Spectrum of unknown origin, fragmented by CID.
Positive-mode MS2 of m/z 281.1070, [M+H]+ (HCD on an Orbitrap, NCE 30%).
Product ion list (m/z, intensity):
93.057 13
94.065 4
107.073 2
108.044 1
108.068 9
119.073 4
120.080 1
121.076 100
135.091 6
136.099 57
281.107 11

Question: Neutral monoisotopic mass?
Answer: 280.0994
Question: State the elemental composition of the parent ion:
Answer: C12H17N4O2S+
Question: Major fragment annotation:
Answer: 136.099 C8H12N2+; 135.091 C8H11N2+; 121.076 C7H9N2+; 108.068 C6H8N2+; 93.057 C6H7N+
Question: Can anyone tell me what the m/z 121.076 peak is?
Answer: C7H9N2+
Question: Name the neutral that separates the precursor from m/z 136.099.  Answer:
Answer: C4H5N2O2S
Question: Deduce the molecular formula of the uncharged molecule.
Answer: C12H16N4O2S
Question: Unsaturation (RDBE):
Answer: 7
Question: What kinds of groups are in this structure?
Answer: sulfonamide, pyridine, pyrazole
Question: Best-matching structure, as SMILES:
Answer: CCN(c1cccnc1C)S(=O)(=O)c1ccnn1C
